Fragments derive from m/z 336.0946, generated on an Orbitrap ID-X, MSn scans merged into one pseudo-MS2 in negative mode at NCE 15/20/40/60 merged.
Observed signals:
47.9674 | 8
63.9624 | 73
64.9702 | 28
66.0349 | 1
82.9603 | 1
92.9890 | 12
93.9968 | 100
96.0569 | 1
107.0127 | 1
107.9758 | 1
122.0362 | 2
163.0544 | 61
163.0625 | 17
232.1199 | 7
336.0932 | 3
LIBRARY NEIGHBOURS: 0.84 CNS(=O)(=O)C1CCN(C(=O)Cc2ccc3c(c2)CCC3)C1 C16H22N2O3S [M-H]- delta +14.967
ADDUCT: [M-H]-
FORMULA: C11H17F2N5O3S
FRAGMENTS: 163.0625 C7H7N4O-; 163.0544 C5H11N2O2S-; 93.9968 CH4NO2S-; 92.9890 CH3NO2S-; 64.9702 HO2S-; 63.9624 O2S-; 47.9674 OS-
SMILES: CNS(=O)(=O)C1CCN(C(=O)Nc2cnn(C)c2C(F)F)C1
